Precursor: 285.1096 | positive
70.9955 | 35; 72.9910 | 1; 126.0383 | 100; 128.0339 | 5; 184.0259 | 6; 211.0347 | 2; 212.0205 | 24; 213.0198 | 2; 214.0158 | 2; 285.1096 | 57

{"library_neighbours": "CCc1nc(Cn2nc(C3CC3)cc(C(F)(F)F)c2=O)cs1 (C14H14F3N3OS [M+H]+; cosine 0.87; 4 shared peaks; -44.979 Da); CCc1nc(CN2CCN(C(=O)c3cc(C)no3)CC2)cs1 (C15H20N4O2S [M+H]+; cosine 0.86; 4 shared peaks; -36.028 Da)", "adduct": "[M+H-H2O]+", "candidate_formulas": "C13H22N2O2S2 (+2.0 ppm), C11H24FO4PS (+3.9 ppm), C17H18O5 (-8.4 ppm), C8H20FN4O5P (-8.8 ppm); 45 CHNOPSFCl formulas within 10 ppm", "formula": "C13H22N2O2S2", "fragments": "212.0205 C9H10NOS2+; 184.0259 C8H10NS2+; 126.0383 C6H8NS+; 70.9955 C3H3S+", "groups": "amide; thiazole", "smiles": "CCc1nc(CS(=O)C(C)C(=O)NCC(C)C)cs1", "instrument": "Bruker timsTOF Pro 2", "collision_energy": "20/40/60 eV combined", "ccs": "162.8"}
